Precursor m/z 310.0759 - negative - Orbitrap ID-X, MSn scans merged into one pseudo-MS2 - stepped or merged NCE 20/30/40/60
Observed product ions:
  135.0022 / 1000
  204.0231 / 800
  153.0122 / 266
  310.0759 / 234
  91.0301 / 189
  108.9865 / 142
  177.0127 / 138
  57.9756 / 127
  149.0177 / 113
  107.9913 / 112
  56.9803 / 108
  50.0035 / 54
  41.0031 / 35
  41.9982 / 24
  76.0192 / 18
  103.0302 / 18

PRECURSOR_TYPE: [M-H]-
What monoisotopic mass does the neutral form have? 311.0841
Determine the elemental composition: C15H13N5OS
Annotate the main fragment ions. 204.0231 C9H6N3OS-; 177.0127 C8H5N2OS-; 135.0022 C6H3N2S-; 91.0301 C5H3N2-; 50.0035 C3N-; 41.0031 C2HO-
Substructure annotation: amide; benzene ring; pyridine
Best-matching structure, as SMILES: N(C(=O)c1ccc2nsnc2c1)C1CN(c2ccccn2)C1
